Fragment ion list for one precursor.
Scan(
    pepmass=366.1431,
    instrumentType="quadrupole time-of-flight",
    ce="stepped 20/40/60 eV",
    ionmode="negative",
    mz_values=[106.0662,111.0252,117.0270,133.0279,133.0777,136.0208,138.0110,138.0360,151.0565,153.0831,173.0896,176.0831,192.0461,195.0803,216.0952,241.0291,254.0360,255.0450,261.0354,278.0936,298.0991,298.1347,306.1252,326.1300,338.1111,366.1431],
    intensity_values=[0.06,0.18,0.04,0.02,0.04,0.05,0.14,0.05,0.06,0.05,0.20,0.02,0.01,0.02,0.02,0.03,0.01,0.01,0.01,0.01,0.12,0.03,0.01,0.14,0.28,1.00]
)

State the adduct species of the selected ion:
[M-H]-
Proposed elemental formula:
C18H20F3N3O2
SMILES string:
CC(C)Cn1ncc(C(=O)NC2CCOc3ccc(F)cc32)c1C(F)F
Chemical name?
5-(difluoromethyl)-N-(6-fluoro-3,4-dihydro-2H-1-benzopyran-4-yl)-1-(2-methylpropyl)-1H-pyrazole-4-carboxamide
